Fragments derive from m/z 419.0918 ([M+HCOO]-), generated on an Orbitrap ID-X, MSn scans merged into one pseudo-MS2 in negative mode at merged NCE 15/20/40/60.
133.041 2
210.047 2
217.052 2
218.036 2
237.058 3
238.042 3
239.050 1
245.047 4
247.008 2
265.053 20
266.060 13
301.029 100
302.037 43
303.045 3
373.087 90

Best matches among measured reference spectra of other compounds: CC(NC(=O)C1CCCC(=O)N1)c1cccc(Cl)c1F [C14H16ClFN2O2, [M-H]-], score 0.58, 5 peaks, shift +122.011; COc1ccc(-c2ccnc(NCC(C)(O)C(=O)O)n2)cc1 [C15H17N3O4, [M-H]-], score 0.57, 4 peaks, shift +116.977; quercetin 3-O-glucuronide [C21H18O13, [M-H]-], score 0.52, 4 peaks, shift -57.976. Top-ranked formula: C18H16ClFN4O2. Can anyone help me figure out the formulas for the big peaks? 373.087 C18H15ClFN4O2-; 265.053 C14H6FN4O-; 245.047 C14H5N4O-; 237.058 C13H6FN4-. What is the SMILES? Nc1cc2c(Nc3ccc(F)c(Cl)c3)ncnc2cc1OC1CCOC1.
